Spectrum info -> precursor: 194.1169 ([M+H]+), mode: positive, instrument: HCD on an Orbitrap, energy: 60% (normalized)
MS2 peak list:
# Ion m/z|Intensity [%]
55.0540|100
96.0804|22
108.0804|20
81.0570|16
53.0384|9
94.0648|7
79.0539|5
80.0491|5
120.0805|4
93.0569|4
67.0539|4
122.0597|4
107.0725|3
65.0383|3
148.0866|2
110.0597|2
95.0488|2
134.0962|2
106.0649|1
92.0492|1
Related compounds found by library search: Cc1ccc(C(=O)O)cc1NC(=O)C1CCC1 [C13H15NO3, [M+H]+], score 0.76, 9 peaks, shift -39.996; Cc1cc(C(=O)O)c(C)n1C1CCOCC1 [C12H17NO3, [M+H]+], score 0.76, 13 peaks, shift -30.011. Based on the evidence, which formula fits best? C11H15NO2. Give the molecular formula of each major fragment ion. 108.0804 C7H10N+; 96.0804 C6H10N+; 94.0648 C6H8N+; 81.0570 C5H7N+; 80.0491 C5H6N+; 79.0539 C6H7+; 55.0540 C4H7+; 53.0384 C4H5+. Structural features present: carboxylic acid. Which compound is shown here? 1-(cyclopropylmethyl)-2,5-dimethyl-1H-pyrrole-3-carboxylic acid. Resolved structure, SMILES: Cc1cc(C(=O)O)c(C)n1CC1CC1.
